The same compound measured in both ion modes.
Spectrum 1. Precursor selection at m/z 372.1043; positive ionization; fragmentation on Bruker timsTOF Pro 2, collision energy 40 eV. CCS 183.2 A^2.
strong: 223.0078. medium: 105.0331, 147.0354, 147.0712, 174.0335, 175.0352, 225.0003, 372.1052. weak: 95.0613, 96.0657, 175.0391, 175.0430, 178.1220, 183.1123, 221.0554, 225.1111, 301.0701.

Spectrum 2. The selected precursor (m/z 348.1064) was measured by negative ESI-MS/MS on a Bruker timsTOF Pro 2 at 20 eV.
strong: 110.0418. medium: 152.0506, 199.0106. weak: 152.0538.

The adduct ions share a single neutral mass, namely 349.1151 from 372.1043 as [M+Na]+, 349.1137 from 348.1064 as [M-H]-.
1. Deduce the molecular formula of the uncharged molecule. C18H20FNO3S
2. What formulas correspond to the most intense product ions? from the [M-H]- precursor, 199.0106 C8H6FNO2S-, 110.0418 C6H5FN-
3. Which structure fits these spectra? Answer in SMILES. O=S(CC(=O)Nc1cccc(F)c1)Cc1ccccc1OC(C)C
